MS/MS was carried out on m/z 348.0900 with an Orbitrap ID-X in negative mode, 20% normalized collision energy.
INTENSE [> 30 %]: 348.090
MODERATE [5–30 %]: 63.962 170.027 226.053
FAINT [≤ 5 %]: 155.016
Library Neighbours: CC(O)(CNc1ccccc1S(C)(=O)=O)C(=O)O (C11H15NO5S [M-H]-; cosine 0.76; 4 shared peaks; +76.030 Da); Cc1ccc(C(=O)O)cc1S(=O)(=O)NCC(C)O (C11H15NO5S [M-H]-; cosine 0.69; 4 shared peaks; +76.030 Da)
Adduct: [M-H]-
Formula: C17H19NO5S
Fragments: 226.053 C10H12NO3S-; 170.027 C7H8NO2S-; 63.962 O2S-
Groups: alcohol; sulfonamide; benzene ring
Smiles: CC(O)(CNS(=O)(=O)Cc1ccccc1)c1ccc2c(c1)OCO2
